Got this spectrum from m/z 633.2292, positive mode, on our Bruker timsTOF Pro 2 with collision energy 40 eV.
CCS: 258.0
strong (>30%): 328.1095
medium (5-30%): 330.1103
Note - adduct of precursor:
[2M+Na]+
Uncharged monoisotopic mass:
305.1198
Formula:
C15H19N3O2S
